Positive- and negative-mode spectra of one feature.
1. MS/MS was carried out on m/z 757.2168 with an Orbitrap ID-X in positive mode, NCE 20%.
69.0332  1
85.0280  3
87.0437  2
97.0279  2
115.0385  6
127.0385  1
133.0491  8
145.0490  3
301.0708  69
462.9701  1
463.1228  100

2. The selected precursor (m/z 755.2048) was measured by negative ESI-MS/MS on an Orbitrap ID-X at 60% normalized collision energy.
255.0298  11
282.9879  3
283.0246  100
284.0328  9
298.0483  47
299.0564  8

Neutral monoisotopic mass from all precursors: 756.2095 from 757.2168 as [M+H]+; 756.2121 from 755.2048 as [M-H]-.
{"formula": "C33H40O20", "fragments": "from the [M-H]- precursor, 299.0564 C16H11O6-; 298.0483 C16H10O6-", "class": "Flavonoids", "name": "Complanatoside b", "smiles": "COc1cc(O)c2c(=O)c(OC3OC(CO)C(O)C(O)C3OC3OCC(O)(CO)C3O)c(-c3ccc(OC4OC(CO)C(O)C(O)C4O)cc3)oc2c1"}
